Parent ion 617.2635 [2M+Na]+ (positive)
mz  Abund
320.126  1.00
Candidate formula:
C18H19NO3
Product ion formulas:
320.126 C18H19NNaO3+
Which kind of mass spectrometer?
Bruker timsTOF Pro 2
Collision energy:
20 eV
Collision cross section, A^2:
259.3
